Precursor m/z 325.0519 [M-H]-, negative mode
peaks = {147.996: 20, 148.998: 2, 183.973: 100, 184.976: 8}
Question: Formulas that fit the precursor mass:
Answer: C15H16Cl2N2O2 (+0.9 ppm), C12H12FN4O4P (+3.5 ppm), C9H16FN4O4PS (-6.8 ppm), C11H16FO8P (+7.6 ppm); 103 CHNOPSFCl formulas within 10 ppm
Question: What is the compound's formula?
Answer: C15H16Cl2N2O2
Question: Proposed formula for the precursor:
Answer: C15H15Cl2N2O2-
Question: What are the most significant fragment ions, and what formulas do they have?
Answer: 183.973 C8H4Cl2N-, 147.996 C8H3ClN-
Question: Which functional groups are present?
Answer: amide, benzene ring, indole, aryl chloride
Question: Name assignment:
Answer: 3,5-dichloro-N-(2,2-dimethyloxolan-3-yl)-1H-indole-2-carboxamide
Question: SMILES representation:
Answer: C1(C)(C)OCCC1NC(=O)c1[nH]c2ccc(Cl)cc2c1Cl
Question: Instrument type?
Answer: Bruker timsTOF Pro 2
Question: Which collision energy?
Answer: 40 eV
Question: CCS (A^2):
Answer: 177.4
